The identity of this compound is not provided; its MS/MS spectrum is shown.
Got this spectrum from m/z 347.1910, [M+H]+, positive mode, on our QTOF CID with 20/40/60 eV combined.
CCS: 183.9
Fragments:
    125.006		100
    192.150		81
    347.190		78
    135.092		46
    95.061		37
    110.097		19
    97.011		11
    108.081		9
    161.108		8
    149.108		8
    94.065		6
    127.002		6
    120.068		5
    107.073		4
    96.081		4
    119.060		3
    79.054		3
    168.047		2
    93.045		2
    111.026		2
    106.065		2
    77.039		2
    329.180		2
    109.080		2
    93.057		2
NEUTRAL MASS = 346.1827
PRECURSOR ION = C18H27N4OS+
FRAGMENTS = 192.150 C11H18N3+; 135.092 C8H11N2+; 125.006 C6H5OS+; 110.097 C7H12N+; 95.061 C5H7N2+
FORMULA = C18H26N4OS
RDBE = 8
GROUPS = amide, tertiary amine, piperidine, thiophene, pyrazole
SMILES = Cc1cscc1C(=O)N(C)CC1CCCN(C)C1c1cnn(C)c1
